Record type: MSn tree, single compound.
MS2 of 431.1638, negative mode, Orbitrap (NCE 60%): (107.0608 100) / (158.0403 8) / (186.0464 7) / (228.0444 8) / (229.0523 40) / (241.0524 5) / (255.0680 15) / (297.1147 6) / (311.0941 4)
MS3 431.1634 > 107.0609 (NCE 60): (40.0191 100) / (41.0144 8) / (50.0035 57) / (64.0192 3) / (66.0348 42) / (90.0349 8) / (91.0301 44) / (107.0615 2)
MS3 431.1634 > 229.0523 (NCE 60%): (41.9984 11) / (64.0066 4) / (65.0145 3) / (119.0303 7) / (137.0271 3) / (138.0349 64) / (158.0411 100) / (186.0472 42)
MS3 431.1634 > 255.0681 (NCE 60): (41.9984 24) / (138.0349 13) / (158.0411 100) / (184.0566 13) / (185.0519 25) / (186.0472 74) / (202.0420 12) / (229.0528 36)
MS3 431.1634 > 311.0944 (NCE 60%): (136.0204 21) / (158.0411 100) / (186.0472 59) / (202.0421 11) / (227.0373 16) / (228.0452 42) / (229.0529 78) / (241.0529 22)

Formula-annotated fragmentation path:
C23H20FN6O2- -(C17H13FN4O2)-> C6H7N2-
1. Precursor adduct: [M-H]-
2. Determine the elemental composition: C23H21FN6O2
3. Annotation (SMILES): c12ncnc(N3CCCC(C(=O)Nc4cccc(C)n4)C3)c1c(-c1ccc(F)cc1)no2
